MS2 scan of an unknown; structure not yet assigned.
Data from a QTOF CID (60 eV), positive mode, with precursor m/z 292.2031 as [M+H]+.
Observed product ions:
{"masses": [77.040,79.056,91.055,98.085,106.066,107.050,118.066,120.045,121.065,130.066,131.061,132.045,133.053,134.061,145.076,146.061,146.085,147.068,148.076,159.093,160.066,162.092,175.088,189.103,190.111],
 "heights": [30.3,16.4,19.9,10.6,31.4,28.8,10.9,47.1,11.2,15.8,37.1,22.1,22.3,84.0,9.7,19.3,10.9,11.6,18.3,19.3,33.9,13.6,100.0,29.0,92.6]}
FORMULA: C16H25N3O2
SMILES: CCNC(=O)CCN1CCN(c2ccccc2OC)CC1
